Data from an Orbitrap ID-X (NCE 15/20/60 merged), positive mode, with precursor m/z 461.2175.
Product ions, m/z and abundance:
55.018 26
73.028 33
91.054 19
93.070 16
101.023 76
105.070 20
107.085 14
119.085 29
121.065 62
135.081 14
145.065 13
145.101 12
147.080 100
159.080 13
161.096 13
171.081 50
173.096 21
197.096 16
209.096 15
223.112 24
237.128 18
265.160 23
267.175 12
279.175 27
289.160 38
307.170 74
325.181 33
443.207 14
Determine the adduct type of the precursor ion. [M+H]+. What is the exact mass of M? 460.2097. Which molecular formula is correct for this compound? C25H32O8. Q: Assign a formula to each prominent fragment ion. 325.181 C21H25O3+, 307.170 C21H23O2+, 289.160 C21H21O+, 171.081 C12H11O+, 147.080 C10H11O+, 121.065 C8H9O+, 101.023 C4H5O3+, 73.028 C3H5O2+. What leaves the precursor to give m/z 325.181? C4H8O5. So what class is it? Steroids and steroid derivatives / Pregnane steroids. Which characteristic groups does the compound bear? carboxylic acid; ester; ketone; alcohol; steroid-type tetracycle. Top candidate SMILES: CC12C=CC(=O)C=C1CCC1C2C(O)CC2(C)C1CCC2(O)C(=O)COC(=O)CCC(=O)O. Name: Prednisolone hemisuccinate.
